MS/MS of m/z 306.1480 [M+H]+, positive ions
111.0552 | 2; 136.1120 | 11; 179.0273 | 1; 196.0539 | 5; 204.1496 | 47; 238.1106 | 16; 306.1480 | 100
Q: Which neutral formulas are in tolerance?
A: C15H20ClN5 (0.0 ppm), C10H17F2N7O2 (-1.5 ppm), C12H20F5NO2 (-2.3 ppm), C14H24ClNO4 (+4.4 ppm), C13H24NO5P (+5.0 ppm); 13 CHNOPSFCl formulas within 5 ppm
Q: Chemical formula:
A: C15H20ClN5
Q: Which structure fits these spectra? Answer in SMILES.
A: C1CC2CC(n3cc(Cl)cn3)CC1N2CCn1cccn1
Q: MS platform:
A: Orbitrap ID-X
Q: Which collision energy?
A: NCE 20%
